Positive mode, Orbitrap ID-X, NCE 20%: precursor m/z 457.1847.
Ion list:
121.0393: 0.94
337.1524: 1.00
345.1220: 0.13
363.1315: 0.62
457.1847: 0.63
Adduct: [M+H]+
Formula: C24H23F3N4O2
Smiles: O=C(Nc1cccnc1)N1CCC(Cc2cccc(Oc3ccc(C(F)(F)F)cn3)c2)CC1
Name: 1-Piperidinecarboxamide, N-3-pyridinyl-4-[3-[5-(trifluoromethyl)-2-pyridinyl]oxy]phenyl]methyl]-
